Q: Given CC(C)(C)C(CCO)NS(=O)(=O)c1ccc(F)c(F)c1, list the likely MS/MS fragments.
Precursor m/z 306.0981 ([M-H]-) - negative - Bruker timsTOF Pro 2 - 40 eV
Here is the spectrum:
[93.0150]=3; [113.0214]=60; [128.0317]=7; [129.0168]=5; [176.9827]=100; [191.9938]=30; [306.0988]=11.
Ion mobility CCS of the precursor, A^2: 163.0
